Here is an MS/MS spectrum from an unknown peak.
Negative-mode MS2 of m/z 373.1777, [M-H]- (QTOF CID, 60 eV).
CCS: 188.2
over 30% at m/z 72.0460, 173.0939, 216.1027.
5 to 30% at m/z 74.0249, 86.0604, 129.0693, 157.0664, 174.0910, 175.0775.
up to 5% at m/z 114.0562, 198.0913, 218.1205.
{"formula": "C20H26N2O5", "name": "2-[N-({4-[2-(2,3-dihydro-1H-inden-1-yl)acetyl]morpholin-2-yl}methyl)acetamido]acetic acid", "smiles": "CC(=O)N(CC(=O)O)CC1CN(C(=O)CC2CCc3ccccc32)CCO1"}
